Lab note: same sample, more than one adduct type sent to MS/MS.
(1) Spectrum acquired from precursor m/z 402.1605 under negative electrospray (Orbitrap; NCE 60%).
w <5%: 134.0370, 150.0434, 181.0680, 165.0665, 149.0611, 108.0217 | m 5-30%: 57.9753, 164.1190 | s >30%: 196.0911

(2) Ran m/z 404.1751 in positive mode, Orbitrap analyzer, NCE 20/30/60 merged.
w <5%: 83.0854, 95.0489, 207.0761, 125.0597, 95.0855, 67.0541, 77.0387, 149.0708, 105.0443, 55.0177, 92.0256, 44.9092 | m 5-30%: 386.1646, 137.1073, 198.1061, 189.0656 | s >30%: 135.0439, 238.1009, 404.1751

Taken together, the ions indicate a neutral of 403.1678 from 402.1605 as [M-H]-, 403.1678 from 404.1751 as [M+H]+.
Question: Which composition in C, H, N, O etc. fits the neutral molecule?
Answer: C19H25N5O3S
Question: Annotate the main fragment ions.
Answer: from the [M+H]+ precursor, 386.1646 C19H24N5O2S+, 238.1009 C11H16N3OS+, 198.1061 C9H16N3S+, 189.0656 C10H9N2O2+, 135.0439 C8H7O2+
Question: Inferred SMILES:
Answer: COc1ccc(C(=O)NNC(=O)CSc2nnc(C3CCCCC3)n2C)cc1
Question: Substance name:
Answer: 2-[(5-cyclohexyl-4-methyl-4H-1,2,4-triazol-3-yl)sulfanyl]-N'-(4-methoxybenzoyl)acetohydrazide
